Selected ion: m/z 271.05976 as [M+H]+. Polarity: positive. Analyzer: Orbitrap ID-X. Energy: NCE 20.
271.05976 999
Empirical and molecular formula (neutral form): C15H10O5
Formula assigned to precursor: C15H11O5+
